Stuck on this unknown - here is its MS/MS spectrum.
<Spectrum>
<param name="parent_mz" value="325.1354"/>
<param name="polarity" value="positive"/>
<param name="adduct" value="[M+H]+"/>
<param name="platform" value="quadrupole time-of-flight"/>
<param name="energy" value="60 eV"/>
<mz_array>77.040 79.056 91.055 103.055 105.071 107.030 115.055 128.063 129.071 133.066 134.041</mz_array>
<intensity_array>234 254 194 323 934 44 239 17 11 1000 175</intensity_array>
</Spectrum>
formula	C19H17FN2O2
rdbe	12
smiles	N#Cc1ccc(F)c(CNC(=O)CC2OCCc3ccccc32)c1
